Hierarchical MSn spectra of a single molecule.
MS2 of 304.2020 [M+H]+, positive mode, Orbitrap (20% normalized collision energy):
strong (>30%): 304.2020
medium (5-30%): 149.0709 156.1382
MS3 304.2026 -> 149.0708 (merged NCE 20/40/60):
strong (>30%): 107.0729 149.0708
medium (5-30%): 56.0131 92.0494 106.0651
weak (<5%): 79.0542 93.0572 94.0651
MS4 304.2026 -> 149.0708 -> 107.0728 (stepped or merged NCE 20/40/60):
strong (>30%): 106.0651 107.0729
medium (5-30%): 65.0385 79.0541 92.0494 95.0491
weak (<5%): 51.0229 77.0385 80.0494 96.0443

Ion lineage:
C17H26N3O2+ -(C9H17NO)-> C8H9N2O+ -(CNO)-> C7H9N+
1. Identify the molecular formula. C17H25N3O2
2. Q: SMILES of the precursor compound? Cc1cncc(CNC(=O)N2CCCC3(CCOCC3)C2)c1
